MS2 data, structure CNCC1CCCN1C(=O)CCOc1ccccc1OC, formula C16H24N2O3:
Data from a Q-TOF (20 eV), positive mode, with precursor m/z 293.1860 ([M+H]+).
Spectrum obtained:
ms2 <- data.frame(mz = c(84.081, 138.092, 169.134, 262.144, 293.186),
  y = c(2, 13, 10, 100, 60))
